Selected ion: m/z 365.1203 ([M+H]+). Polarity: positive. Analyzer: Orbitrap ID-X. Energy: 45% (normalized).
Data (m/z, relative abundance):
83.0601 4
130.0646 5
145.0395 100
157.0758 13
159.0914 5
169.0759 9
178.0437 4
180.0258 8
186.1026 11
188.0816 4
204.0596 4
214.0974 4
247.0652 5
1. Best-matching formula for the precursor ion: C20H15F2N4O+
2. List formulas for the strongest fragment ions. 186.1026 C11H12N3+, 180.0258 C9H4F2NO+, 169.0759 C11H9N2+, 159.0914 C10H11N2+, 157.0758 C10H9N2+
3. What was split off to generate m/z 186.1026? C9H3F2NO
4. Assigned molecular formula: C20H14F2N4O
5. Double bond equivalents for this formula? 15
6. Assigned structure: O=C(c1cc2c(F)ccc(F)c2[nH]1)N1Cc2cnn(-c3ccccc3)c2C1
